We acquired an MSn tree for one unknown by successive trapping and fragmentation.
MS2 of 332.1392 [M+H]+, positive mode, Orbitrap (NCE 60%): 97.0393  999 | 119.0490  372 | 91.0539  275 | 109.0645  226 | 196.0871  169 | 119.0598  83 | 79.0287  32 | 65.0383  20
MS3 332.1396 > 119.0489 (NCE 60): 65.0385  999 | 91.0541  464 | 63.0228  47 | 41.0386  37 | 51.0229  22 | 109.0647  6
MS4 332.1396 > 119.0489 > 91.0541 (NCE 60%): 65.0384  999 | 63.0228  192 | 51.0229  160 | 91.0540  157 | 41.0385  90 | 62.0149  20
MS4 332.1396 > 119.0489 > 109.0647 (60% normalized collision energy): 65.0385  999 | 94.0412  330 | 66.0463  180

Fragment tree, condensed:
C20H18N3O2+ -(C12H11N3O)-> C8H7O+ -(CO)-> C7H7+
Formula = C20H17N3O2
Smiles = Cc1cccc(C(=O)N(C(=O)c2cccc(C)c2)c2ncccn2)c1
